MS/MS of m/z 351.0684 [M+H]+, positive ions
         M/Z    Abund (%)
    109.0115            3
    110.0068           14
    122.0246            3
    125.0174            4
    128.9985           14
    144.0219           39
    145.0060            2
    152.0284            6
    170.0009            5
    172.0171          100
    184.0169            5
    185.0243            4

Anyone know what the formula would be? C15H15ClN4O2S. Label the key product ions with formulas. 170.0009 C7H5ClNO2+, 152.0284 C6H6N3S+. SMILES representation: O(C)c1cc(NCc2nc(-c3cccs3)n[nH]2)c(OC)cc1Cl. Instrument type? Bruker timsTOF Pro 2. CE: 60 eV. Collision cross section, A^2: 182.7.
